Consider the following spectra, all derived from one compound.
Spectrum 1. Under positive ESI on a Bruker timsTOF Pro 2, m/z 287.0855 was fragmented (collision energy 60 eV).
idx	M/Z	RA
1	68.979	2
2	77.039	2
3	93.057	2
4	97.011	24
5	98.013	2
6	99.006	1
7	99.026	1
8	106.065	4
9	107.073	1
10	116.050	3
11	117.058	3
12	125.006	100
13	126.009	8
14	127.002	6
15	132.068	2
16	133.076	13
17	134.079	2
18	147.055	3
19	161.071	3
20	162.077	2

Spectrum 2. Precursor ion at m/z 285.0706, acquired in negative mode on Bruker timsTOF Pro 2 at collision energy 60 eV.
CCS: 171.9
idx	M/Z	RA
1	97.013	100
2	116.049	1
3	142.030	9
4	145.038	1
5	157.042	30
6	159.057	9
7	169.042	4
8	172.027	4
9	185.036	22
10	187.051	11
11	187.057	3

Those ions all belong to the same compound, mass 286.0782 from 287.0855 as [M+H]+; 286.0779 from 285.0706 as [M-H]-.
Question: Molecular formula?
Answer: C15H14N2O2S
Question: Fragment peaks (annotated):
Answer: from the [M-H]- precursor, 187.051 C10H7N2O2-, 159.057 C9H7N2O-, 157.042 C9H5N2O-, 142.030 C9H4NO-, 97.013 C5H5S-
Question: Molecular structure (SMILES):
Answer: Cc1ccc(C(=O)Nc2ccc3c(c2)CCC(=O)N3)s1
